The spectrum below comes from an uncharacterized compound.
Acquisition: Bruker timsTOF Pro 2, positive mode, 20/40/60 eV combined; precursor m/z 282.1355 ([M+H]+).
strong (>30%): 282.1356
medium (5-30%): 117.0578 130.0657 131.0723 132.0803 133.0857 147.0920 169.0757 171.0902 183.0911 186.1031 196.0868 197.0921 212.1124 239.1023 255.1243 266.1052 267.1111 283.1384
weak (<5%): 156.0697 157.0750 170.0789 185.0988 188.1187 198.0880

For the [M+H]+ case the neutral comes to 282.1355 - 1.0073 = 281.1282 Da.
Mass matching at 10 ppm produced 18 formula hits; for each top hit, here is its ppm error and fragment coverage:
C7H17ClFN9 +1.0 ppm, 70%
C15H15N5O +2.0 ppm, 73%
C12H16FN5O2 -2.1 ppm, 75%
Tie-break: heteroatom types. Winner C15H15N5O (+2.0 ppm, RDBE 11); runner-up C12H16FN5O2 needs more element kinds.
Interpreting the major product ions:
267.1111 C14H13N5O+, loss of a methyl radical (CH3)
266.1052 C14H12N5O+, loss of CH4
255.1243 C14H15N4O+, loss of hydrogen cyanide (CHN)
147.0920 C9H11N2+, loss of C6H5N3O
132.0803 C9H10N+, loss of C6H6N4O
131.0723 C9H9N+, loss of C6H7N4O
130.0657 C9H8N+, loss of C6H8N4O
117.0578 C8H7N+, loss of C7H9N4O
These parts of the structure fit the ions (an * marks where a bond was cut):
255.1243 *CCc1ccc(Nc2ncnc3onc(C)c23)cc1*
147.0920 *Nc1ccc2c(c1)N(C)CC2
132.0803 *c1ccc2c(c1)N(C)CC2
131.0723 *c1ccc2c(c1)N(C)CC2
Structure: Cc1noc2ncnc(Nc3ccc4c(c3)N(C)CC4)c12 (C15H15N5O).
